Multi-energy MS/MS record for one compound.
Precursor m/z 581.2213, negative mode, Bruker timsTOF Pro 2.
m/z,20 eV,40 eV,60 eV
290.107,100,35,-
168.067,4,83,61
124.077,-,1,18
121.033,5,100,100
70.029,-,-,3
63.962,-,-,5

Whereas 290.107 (C12H20NO5S-) is the most intense fragment under gentle conditions, 121.033 (C4H9O2S-) prevails under harsh ones.
ADDUCT: [2M-H]-
FRAGMENTS: 290.107 C12H20NO5S-; 168.067 C8H10NO3-; 124.077 C7H10NO-; 121.033 C4H9O2S-
FORMULA: C12H21NO5S
SMILES: CC(C)CS(=O)(=O)CCC(=O)N1CCC(C(=O)O)C1
NAME: 1-[3-(2-methylpropanesulfonyl)propanoyl]pyrrolidine-3-carboxylic acid
